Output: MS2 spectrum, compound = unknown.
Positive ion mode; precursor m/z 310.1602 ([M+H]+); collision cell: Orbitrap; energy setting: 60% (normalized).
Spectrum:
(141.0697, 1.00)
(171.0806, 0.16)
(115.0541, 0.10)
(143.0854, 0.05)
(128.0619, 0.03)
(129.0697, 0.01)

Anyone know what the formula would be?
C20H20FNO
Proposed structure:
COc1ccc2ccccc2c1CNCCc1ccccc1F
